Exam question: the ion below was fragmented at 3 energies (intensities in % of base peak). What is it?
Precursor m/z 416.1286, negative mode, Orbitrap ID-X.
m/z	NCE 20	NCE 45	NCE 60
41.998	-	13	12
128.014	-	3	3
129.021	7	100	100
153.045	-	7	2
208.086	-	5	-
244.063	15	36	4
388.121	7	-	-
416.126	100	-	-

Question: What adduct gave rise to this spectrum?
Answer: [M-H]-
Question: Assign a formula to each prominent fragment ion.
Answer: 41.998 CNO-
Question: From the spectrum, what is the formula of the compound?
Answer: C23H20ClN5O
Question: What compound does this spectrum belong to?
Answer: 3-[(4-chloro-3,5-dimethyl-1H-pyrazol-1-yl)methyl]-N'-(8-quinolinylmethylene)benzohydrazide
Question: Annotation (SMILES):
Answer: c1ccc(C=NNC(=O)c2cccc(Cn3nc(C)c(Cl)c3C)c2)c2ncccc12
